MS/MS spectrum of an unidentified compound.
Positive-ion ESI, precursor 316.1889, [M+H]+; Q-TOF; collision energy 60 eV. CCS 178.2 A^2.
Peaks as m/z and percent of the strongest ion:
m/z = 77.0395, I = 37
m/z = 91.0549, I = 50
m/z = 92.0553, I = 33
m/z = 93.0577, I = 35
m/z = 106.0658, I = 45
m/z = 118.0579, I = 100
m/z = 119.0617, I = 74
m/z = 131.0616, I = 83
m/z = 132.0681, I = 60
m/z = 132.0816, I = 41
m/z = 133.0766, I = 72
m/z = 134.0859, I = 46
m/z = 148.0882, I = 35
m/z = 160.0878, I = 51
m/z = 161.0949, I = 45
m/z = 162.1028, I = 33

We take [M+H]+, so the intact neutral weighs 316.1889 - 1.0073 = 315.1816 Da.
At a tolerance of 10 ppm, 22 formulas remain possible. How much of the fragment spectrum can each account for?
C12H22FN7O2 -0.9 ppm, 68%
C13H26N5O2P -2.5 ppm, 68%
C15H21N7O +2.7 ppm, 79%
C19H25NO3 -5.8 ppm, 29%
C12H25N7OS -8.0 ppm, 63%
Note: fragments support C15H21N7O best. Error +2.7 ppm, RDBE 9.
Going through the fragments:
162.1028 C9H12N3+, loss of C6H10N4O
160.0878 C9H10N3+, loss of C6H12N4O
148.0882 C8H10N3+, loss of C7H12N4O
134.0859 C8H10N2+, loss of C7H12N5O
133.0766 C8H9N2+, loss of C7H13N5O
132.0681 C8H8N2+, loss of C7H14N5O
131.0616 C8H7N2+, loss of C7H15N5O
119.0617 C7H7N2+, loss of C8H15N5O
The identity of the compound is C(=O)(c1cnnn1CC)N1CCCC1c1ccc(N(C)C)nn1, formula C15H21N7O.
